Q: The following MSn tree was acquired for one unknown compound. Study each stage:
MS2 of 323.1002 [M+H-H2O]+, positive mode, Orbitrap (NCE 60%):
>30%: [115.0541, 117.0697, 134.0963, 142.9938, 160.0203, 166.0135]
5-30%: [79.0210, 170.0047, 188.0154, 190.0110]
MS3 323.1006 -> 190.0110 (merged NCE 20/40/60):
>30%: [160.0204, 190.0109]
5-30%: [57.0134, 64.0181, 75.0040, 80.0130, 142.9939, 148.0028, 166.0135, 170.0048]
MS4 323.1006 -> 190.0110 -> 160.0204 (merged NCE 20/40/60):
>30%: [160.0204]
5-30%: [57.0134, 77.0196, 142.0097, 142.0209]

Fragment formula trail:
C16H14F3N2O2+ -(C9H11N)-> C7H3F3NO2+
- Which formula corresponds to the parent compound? C16H15F3N2O3
- Propose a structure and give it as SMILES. C(F)(F)(F)c1cc(C(=O)NCC(C)(O)c2ccccc2)c[nH]c1=O
